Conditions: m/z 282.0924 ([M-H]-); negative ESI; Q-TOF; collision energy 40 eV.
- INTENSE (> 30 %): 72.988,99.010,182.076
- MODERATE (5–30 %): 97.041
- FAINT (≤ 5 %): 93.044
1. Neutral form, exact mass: 283.0991
2. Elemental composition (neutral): C12H17N3O3S
3. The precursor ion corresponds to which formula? C12H16N3O3S-
4. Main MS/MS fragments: 182.076 C8H12N3S-, 99.010 C4H3O3-
5. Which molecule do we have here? 3-[(5-cyclohexyl-1,3,4-thiadiazol-2-yl)carbamoyl]propanoic acid
6. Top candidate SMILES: O=C(O)CCC(=O)Nc1nnc(C2CCCCC2)s1
